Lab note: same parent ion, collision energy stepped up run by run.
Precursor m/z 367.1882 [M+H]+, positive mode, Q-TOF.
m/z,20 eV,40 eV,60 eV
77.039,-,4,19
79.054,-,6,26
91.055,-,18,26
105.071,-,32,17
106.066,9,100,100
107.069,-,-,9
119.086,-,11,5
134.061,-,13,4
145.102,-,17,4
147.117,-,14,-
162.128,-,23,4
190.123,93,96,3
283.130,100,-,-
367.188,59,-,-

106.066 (C7H8N+) becomes the base peak at high energy, while 283.130 (C14H15N6O+) holds that role at low energy.
Q: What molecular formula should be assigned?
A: C19H22N6O2
Q: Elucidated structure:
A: CCC(C)C(=O)Nc1cccc(CNC(=O)c2nc3nccc(C)n3n2)c1
